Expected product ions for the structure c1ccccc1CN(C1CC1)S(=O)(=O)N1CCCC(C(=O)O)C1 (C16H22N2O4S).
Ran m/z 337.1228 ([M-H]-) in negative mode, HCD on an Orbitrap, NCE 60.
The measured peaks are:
major (>30%) | 63.9619 / 64.9697
moderate (5-30%) | 148.0432
minor (<5%) | 88.9935
